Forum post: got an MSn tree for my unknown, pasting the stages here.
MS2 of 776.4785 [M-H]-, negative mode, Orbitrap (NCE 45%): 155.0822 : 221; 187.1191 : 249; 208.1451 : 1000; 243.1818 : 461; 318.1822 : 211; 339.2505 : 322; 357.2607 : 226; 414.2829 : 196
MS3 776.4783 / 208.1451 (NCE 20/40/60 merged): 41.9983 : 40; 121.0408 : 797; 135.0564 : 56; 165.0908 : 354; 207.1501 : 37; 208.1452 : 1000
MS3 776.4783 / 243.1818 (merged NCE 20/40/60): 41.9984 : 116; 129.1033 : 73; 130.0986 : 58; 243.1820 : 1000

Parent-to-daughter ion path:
C36H62N11O8-, minus C25H44N8O7 gives C11H18N3O-
C36H62N11O8-, minus C25H39N7O6 gives C11H23N4O2-
{"formula": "C36H63N11O8", "smiles": "CCC(C)C(NC(=O)C(CC(C)C)NC(=O)c1ccco1)C(=O)NCC(=O)NC(CCCN=C(N)N)C(=O)NC(CC(C)C)C(=O)NC(CCCN)C(N)=O", "name": "2-furoyl-LIGRLO-amide"}
